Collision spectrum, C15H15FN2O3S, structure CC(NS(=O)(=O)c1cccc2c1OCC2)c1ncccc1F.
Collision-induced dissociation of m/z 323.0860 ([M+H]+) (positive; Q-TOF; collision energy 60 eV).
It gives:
• MZ 124.0561 INT 999 C7H7FN+
• MZ 104.0496 INT 122 C7H6N+
• MZ 98.0401 INT 102 C5H5FN+
• MZ 96.0246 INT 247 C5H3FN+
• MZ 91.0543 INT 451 C7H7+
• MZ 77.0384 INT 97 C6H5+
• MZ 76.0180 INT 54 C5H2N+
• MZ 65.0385 INT 55 C5H5+
Collision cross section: 167.5
